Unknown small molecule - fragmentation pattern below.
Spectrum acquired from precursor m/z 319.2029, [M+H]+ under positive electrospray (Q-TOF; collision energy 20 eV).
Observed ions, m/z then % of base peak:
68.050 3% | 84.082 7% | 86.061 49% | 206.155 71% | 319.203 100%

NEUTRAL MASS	318.1943
PRECURSOR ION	C18H27N2O3+
FRAGMENTS	206.155 C13H20NO+; 86.061 C4H8NO+; 84.082 C5H10N+
DIAGNOSTIC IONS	84.082 = tetrahydropyridinium (piperidine type)
FORMULA	C18H26N2O3
RDBE	7
GROUPS	amide, alcohol, secondary amine, benzene ring, piperidine, pyrrolidine
SMILES	Cc1cccc(C)c1OC1CCN(C(=O)C2CC(O)CN2)CC1
